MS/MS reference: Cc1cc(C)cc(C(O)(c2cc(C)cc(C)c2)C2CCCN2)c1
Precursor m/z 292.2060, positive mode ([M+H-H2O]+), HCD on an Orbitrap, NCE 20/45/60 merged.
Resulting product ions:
mass=119.085, height=6
mass=129.069, height=3
mass=143.085, height=4
mass=145.088, height=3
mass=157.101, height=2
mass=158.096, height=26
mass=170.096, height=4
mass=171.104, height=21
mass=186.128, height=20
mass=193.101, height=3
mass=208.124, height=4
mass=220.125, height=2
mass=223.148, height=3
mass=235.148, height=2
mass=264.175, height=4
mass=292.206, height=100
